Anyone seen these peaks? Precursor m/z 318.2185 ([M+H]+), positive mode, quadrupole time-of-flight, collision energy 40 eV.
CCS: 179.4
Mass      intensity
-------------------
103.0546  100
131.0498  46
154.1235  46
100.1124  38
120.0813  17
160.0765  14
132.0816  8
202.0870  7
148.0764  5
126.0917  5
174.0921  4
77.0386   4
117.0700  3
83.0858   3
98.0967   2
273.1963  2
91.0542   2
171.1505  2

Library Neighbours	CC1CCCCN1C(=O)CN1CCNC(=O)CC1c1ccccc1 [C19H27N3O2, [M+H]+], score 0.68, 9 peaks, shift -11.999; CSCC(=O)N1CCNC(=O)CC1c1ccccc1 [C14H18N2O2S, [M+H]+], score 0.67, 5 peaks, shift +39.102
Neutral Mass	317.2103
Formula	C18H27N3O2
Precursor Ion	C18H28N3O2+
Fragments	154.1235 C9H16NO+, 131.0498 C9H7O+, 120.0813 C8H10N+, 103.0546 C8H7+, 100.1124 C6H14N+
Diagnostic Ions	77.0386 = phenyl
Name	2-amino-N-[3-(3-methylpiperidin-1-yl)-3-oxopropyl]-2-phenylpropanamide
Smiles	N(CCC(=O)N1CCCC(C)C1)C(=O)C(C)(N)c1ccccc1
